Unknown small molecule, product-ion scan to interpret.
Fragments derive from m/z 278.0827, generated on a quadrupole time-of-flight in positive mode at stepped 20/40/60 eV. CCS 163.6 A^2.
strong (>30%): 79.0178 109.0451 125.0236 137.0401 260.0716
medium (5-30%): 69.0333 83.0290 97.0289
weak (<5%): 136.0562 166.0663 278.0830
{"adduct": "[M+H]+", "neutral_mass": "277.0750", "precursor_ion": "C14H13FNO4+", "fragments": "260.0716 C14H11FNO3+; 137.0401 C8H6FO+; 136.0562 C8H7FN+; 125.0236 C6H5O3+; 109.0451 C7H6F+; 97.0289 C5H5O2+; 79.0178 C5H3O+; 69.0333 C4H5O+", "formula": "C14H12FNO4", "smiles": "O=C(O)c1ccc(CNC(=O)c2cc(C)cc(F)c2)o1"}
